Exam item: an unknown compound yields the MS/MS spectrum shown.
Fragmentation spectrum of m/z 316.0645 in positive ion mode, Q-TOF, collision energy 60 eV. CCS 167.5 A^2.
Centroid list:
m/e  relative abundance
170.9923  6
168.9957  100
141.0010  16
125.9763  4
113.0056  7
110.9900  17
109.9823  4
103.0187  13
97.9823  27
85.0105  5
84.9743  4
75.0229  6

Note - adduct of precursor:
[M+H-NH3]+
Theoretical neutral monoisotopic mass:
332.0831
Give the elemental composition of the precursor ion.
C16H14NO4S+
Give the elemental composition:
C16H16N2O4S
How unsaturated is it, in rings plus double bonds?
10
What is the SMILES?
c1(C(=O)N(CCC(N)=O)c2ccccc2)ccc(C(=O)OC)s1
